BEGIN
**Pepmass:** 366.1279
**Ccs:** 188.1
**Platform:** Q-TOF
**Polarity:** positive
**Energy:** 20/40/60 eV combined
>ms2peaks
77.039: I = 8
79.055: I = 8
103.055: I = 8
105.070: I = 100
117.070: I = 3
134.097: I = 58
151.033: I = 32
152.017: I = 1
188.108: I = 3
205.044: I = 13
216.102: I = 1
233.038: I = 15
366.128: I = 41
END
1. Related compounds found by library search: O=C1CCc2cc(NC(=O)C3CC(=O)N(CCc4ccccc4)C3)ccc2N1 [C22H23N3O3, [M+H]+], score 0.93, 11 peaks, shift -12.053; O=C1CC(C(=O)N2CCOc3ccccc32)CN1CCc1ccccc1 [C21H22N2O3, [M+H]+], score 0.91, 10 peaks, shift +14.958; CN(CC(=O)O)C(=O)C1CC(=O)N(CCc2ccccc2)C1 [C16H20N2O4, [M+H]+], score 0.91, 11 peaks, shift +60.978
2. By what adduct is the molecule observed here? [M+H]+
3. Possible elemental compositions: C12H27Cl2FN3O2P (+1.2 ppm), C20H19N3O2S (+2.3 ppm), C11H23Cl2F2N5O2 (+2.6 ppm), C17H21Cl2N5 (+8.8 ppm); 101 CHNOPSFCl formulas within 10 ppm
4. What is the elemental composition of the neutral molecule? C20H19N3O2S
5. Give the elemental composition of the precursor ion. C20H20N3O2S+
6. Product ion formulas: 233.038 C11H9N2O2S+; 205.044 C10H9N2OS+; 151.033 C7H7N2S+; 134.097 C9H12N+; 105.070 C8H9+
7. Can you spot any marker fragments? 77.039 = phenyl
8. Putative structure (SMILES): O=C(Nc1ccc2scnc2c1)C1CC(=O)N(CCc2ccccc2)C1
